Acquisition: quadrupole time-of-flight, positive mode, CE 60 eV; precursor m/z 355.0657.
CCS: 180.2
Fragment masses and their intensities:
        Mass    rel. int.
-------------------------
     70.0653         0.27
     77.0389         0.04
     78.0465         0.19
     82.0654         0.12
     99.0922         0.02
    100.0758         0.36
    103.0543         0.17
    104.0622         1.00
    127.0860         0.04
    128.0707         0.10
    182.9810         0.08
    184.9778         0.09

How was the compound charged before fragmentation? [M+H]+. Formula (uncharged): C15H19BrN2O3. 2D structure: CC(NC(=O)CN1CCCC1C(=O)O)c1ccc(Br)cc1.
